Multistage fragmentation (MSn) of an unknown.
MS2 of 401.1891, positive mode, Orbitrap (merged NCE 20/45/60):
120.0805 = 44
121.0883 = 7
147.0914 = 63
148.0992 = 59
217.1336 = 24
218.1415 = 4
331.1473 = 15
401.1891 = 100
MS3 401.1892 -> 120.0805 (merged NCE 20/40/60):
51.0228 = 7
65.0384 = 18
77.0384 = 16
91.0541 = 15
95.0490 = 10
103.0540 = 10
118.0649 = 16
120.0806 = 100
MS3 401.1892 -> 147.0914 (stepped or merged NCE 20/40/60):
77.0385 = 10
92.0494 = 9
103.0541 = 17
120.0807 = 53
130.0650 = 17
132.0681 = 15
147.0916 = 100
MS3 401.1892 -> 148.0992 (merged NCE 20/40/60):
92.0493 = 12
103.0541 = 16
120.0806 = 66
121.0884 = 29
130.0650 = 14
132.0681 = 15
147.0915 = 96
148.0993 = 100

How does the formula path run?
C22H29N2O3S+ -(C14H19NO3S)-> C8H10N+
C22H29N2O3S+ -(C13H18O3S)-> C9H11N2+
C22H29N2O3S+ -(C13H17O3S)-> C9H12N2+
Adduct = [M+H]+
Formula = C22H28N2O3S
Smiles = Cc1cc(C)c(S(=O)(=O)Nc2ccc3c(c2)N(C(=O)C(C)C)CCC3)cc1C
